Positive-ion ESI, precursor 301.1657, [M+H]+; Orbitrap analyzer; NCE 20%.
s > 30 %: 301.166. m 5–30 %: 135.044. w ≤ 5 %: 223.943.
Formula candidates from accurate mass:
C16H20N4O2 (-0.7 ppm), C16H28OS2 (+0.9 ppm), C11H21ClN8 (+2.2 ppm), C9H17FN10O (+4.5 ppm); 15 CHNOPSFCl formulas within 5 ppm
Formula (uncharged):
C16H20N4O2
Any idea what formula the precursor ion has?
C16H21N4O2+
Class-specific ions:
135.044 = methylenedioxybenzyl or methoxybenzoyl
RDBE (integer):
9
Groups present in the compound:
amide, methoxy, benzene ring
Q: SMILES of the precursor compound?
COc1cccc(C(=O)N2CCn3c(nnc3C(C)C)C2)c1
Chemical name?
7-(3-METHOXYBENZOYL)-3-(PROPAN-2-YL)-5H,6H,7H,8H-[1,2,4]TRIAZOLO[4,3-A]PYRAZINE
